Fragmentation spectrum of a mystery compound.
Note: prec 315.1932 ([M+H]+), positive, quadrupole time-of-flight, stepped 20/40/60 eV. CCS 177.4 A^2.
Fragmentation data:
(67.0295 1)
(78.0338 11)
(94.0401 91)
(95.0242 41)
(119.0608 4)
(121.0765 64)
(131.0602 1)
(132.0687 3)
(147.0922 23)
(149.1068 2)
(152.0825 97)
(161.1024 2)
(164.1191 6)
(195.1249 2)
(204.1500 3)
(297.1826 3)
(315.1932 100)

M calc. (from [M+H]+): 315.1932 - 1.0073 = 314.1859 Da
The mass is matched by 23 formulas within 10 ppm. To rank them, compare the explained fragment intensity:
C16H22N6O +1.3 ppm, 98%
C13H23FN6O2 -2.3 ppm, 98%
C14H27N4O2P -3.9 ppm, 98%
C13H26N6OS -9.4 ppm, 98%
C15H27ClN4O -4.5 ppm, 88%
Fragment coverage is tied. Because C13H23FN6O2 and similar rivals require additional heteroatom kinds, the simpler C16H22N6O is chosen (+1.3 ppm; RDBE 9).
Peak-by-peak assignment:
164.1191 C9H14N3+, loss of C7H9N3O
152.0825 C7H10N3O+, loss of C9H13N3
147.0922 C9H11N2+, loss of C7H12N4O
121.0765 C7H9N2+, loss of C9H14N4O
95.0242 C4H3N2O+, loss of C12H20N4
94.0401 C4H4N3+, loss of C12H19N3O
78.0338 C5H4N+, loss of C11H19N5O
Which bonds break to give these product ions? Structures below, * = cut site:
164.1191 *N1CCN(c2ccccn2)CC1
152.0825 *CC(C)NC(=O)c1cc[nH]n1
147.0922 *CCN(CC*)c1ccccn1
95.0242 *C(=O)c1cc[nH]n1
Record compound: N-{1-[4-(pyridin-2-yl)piperazin-1-yl]propan-2-yl}-1H-pyrazole-3-carboxamide [C16H22N6O] CC(CN1CCN(c2ccccn2)CC1)NC(=O)c1cc[nH]n1
